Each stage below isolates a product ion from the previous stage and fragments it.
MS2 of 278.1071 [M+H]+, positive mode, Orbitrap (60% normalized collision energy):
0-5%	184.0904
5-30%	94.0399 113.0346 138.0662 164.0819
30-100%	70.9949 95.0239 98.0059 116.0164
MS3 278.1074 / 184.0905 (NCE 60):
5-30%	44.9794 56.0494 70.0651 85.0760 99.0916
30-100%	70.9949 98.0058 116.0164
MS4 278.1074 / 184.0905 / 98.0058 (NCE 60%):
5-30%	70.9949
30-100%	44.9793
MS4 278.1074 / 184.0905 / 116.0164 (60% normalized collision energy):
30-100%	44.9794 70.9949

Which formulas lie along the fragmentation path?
C12H16N5OS+, minus C4H2N2O gives C8H14N3S+, minus C4H10N2 gives C4H4NS+
Formula:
C12H15N5OS
Structural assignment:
O=C(c1ccn[nH]1)N1CCN(Cc2cscn2)CC1
